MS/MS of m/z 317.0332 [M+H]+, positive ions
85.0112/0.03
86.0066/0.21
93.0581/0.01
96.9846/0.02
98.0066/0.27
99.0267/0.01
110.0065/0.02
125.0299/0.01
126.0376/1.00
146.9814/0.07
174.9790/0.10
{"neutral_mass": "316.0249", "formula": "C13H11ClF2N2OS", "fragments": "146.9814 C6H2ClF2+, 126.0376 C6H8NS+", "smiles": "CC(C)(NC(=O)c1ccc(F)c(Cl)c1F)c1nccs1", "instrument": "Bruker timsTOF Pro 2", "collision_energy": "60 eV", "ccs": "166.6"}
